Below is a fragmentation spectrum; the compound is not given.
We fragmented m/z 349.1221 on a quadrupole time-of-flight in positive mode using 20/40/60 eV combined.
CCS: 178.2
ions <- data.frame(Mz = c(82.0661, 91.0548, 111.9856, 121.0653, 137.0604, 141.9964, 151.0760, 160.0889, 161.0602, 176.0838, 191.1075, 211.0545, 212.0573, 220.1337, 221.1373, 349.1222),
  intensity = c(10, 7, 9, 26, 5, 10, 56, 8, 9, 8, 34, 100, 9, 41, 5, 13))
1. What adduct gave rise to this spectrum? [M+H]+
2. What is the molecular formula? C17H20N2O4S
3. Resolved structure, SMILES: c1cc(OC)cc(OC)c1C1CCCN1Cc1nc(C(=O)O)cs1
